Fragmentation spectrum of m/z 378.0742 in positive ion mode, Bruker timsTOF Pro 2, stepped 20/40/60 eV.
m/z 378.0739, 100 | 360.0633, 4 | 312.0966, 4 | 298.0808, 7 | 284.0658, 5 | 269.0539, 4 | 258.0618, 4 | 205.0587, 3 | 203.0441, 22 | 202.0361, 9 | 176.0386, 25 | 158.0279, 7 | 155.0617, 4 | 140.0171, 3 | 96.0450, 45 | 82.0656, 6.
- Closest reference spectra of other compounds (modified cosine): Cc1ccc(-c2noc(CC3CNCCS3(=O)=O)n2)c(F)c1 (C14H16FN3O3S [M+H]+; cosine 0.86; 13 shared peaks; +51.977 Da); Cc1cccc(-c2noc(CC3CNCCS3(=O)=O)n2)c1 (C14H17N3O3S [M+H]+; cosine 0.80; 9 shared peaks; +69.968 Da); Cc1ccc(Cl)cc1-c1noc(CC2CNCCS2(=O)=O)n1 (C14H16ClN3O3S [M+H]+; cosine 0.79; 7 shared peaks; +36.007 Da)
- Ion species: [M+H]+
- Which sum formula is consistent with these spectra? C14H14F3N3O4S
- Determine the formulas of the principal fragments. 360.0633 C14H13F3N3O3S+, 312.0966 C14H13F3N3O2+, 298.0808 C13H11F3N3O2+, 269.0539 C12H8F3N2O2+, 82.0656 C5H8N+
- Chemical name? 2-({3-[2-(trifluoromethoxy)phenyl]-1,2,4-oxadiazol-5-yl}methyl)-1lambda6-thiomorpholine-1,1-dione
- Structure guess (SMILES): O=S1(=O)CCNCC1Cc1nc(-c2ccccc2OC(F)(F)F)no1
